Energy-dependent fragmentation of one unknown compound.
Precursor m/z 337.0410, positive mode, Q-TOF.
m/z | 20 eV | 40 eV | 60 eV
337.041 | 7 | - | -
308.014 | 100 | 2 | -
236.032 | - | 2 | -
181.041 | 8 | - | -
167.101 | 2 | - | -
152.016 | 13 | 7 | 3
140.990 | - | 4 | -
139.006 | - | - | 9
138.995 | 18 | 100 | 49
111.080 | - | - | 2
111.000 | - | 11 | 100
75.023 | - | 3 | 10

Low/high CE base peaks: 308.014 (C14H11ClNO3S+) / 111.000 (C6H4Cl+).
adduct: [M+H]+
fragments: 308.014 C14H11ClNO3S+, 152.016 C7H6NOS+, 138.995 C7H4ClO+, 111.000 C6H4Cl+
formula: C15H13ClN2O3S
name: 2-(4-chlorobenzamido)-4H,5H,6H,7H-thieno[2,3-c]pyridine-3-carboxylic acid
smiles: O=C(Nc1sc2c(c1C(=O)O)CCNC2)c1ccc(Cl)cc1
